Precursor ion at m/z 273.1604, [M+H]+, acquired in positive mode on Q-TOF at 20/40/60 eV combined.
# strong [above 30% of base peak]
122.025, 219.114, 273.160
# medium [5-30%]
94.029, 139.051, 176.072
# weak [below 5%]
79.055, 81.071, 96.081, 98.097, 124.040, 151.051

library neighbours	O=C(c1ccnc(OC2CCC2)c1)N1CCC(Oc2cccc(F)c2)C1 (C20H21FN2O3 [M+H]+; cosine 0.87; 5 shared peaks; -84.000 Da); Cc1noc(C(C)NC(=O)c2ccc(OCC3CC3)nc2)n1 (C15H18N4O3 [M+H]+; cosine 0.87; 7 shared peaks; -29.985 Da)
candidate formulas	C9H20N8S (-0.1 ppm), C13H21FN2O3 (-1.8 ppm), C16H20N2O2 (+2.4 ppm), C13H24ClF3 (+4.6 ppm), C11H21ClN6 (+5.5 ppm); 13 CHNOPSFCl formulas within 10 ppm
formula	C16H20N2O2
precursor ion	C16H21N2O2+
fragments	219.114 C12H15N2O2+; 176.072 C10H10NO2+; 122.025 C6H4NO2+; 94.029 C5H4NO+; 81.071 C6H9+
smiles	O=C(c1ccc(OCC2CC2)nc1)N1CC2CCC1C2
